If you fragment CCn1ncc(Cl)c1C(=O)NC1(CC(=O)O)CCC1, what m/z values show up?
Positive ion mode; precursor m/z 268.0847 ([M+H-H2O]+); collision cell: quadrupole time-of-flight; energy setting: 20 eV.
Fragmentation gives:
226.074(1000) "C10H13ClN3O+"|157.018(723) "C6H6ClN2O+"|95.050(358) "C6H7O+"|153.089(149)
Ion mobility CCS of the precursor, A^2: 154.9
